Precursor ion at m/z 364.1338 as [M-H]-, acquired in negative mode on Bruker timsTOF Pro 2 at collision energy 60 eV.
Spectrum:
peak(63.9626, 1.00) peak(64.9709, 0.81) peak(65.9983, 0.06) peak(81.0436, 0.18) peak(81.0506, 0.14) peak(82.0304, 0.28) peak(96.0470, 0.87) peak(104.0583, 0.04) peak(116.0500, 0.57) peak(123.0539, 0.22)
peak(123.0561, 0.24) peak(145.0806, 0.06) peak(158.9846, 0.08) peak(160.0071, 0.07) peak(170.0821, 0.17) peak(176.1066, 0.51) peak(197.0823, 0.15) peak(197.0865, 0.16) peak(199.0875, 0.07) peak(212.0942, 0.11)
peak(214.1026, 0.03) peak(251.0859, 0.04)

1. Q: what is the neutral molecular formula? C17H23N3O4S
2. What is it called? 3,5-dimethyl-N-({4-[(morpholin-4-yl)methyl]phenyl}methyl)-1,2-oxazole-4-sulfonamide
3. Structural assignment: Cc1noc(C)c1S(=O)(=O)NCc1ccc(CN2CCOCC2)cc1
